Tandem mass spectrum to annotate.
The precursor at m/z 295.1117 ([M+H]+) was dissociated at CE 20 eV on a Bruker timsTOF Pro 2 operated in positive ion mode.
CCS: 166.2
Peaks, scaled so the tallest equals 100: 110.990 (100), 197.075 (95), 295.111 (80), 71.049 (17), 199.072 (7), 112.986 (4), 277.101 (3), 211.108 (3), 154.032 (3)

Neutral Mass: 294.1038
Precursor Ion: C14H19N2O3S+
Fragments: 277.101 C14H17N2O2S+, 197.075 C9H13N2OS+, 110.990 C5H3OS+, 71.049 C4H7O+
Neutral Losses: H2O (water) to 277.101
Formula: C14H18N2O3S
Rdbe: 7
Groups: amide; piperazine; thiophene
Smiles: O=C(c1cccs1)N1CCN(C(=O)C2CCCO2)CC1
Name: 1-(oxolane-2-carbonyl)-4-(thiophene-2-carbonyl)piperazine
